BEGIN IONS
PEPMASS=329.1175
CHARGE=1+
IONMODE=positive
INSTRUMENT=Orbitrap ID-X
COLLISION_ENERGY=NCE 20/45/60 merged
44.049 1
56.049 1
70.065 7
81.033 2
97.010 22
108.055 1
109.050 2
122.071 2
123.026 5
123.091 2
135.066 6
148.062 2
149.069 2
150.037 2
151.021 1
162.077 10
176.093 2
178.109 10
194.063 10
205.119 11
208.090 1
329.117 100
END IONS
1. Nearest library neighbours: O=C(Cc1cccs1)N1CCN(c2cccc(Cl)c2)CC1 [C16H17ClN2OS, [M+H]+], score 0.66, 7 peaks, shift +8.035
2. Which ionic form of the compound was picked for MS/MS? [M+H]+
3. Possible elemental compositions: C15H16N6OS (-1.2 ppm), C15H22ClN2O2P (-1.6 ppm), C13H22ClFO6 (+4.1 ppm); 35 CHNOPSFCl formulas within 5 ppm
4. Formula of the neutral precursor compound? C15H16N6OS
5. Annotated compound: 2-(THIOPHEN-2-YL)-1-(4-{[1,2,4]TRIAZOLO[4,3-B]PYRIDAZIN-7-YL}PIPERAZIN-1-YL)ETHAN-1-ONE
6. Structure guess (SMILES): O=C(Cc1cccs1)N1CCN(c2cnn3cnnc3c2)CC1
